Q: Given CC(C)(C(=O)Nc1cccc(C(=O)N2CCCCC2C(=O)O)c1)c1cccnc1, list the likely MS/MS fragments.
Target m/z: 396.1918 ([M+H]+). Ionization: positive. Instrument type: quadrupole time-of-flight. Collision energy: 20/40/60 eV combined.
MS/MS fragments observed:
major (>30%) | 267.113 [C16H15N2O2+] / 120.081 [C8H10N+] / 396.192 [C22H26N3O4+]
moderate (5-30%) | 92.050 [C6H6N+] / 285.124 [C16H17N2O3+] / 239.118 [C15H15N2O+] / 350.187 [C21H24N3O2+] / 212.109 / 84.081 [C5H10N+] / 197.082 / 169.095
minor (<5%) | 378.181 [C22H24N3O3+] / 211.123 [C14H15N2+] / 184.113 / 120.045 [C7H6NO+] / 224.101 / 196.103
CCS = 189.3
